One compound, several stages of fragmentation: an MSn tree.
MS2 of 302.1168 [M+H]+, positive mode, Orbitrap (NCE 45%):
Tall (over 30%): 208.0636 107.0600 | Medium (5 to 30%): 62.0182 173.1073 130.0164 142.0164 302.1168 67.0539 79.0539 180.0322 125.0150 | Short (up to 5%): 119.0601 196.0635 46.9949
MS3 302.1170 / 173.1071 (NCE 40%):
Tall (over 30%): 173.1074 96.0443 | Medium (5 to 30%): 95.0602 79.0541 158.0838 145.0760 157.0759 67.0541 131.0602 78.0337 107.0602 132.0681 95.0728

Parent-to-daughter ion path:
C15H17ClN5+, minus C4H4ClN3 gives C11H13N2+
FORMULA: C15H16ClN5
SMILES: Clc1cnc(N2CCC3CN(c4ccccn4)CC32)nc1
